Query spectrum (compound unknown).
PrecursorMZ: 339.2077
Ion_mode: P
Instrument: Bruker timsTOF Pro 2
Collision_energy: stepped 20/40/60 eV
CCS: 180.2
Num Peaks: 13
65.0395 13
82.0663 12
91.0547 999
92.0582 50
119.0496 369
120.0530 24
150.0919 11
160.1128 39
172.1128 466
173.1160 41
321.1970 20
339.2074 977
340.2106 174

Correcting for [M+H]+, the parent compound comes out at 339.2077 - 1.0073 = 338.2004 Da.
The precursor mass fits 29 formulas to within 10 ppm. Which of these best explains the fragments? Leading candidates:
C18H27FN2O3 -0.4 ppm, 87%
C21H26N2O2 +2.9 ppm, 88%
C18H30N2O2S -7.0 ppm, 87%
Top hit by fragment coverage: C21H26N2O2 [+2.9 ppm, RDBE 10]
Fragment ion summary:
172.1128 C12H14N+, loss of C9H13NO2
160.1128 C11H14N+, loss of C10H13NO2
119.0496 C8H7O+, loss of C13H20N2O
91.0547 C7H7+, loss of C14H20N2O2; benzyl/tropylium
All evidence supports C21H26N2O2 with the connectivity Cc1ccccc1C(=O)N(C)CC1(O)CCN(Cc2ccccc2)C1.
